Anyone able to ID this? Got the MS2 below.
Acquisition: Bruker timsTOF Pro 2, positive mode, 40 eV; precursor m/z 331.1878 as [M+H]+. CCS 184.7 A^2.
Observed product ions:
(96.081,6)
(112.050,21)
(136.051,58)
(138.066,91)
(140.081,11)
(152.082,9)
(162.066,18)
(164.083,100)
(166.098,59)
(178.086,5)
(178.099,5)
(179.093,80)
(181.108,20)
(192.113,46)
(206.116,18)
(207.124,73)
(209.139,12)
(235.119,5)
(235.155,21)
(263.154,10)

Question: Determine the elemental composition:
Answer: C16H22N6O2
Question: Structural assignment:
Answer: CCOc1ccnc(N2CCN(C(=O)C(C)n3ccnc3)CC2)n1
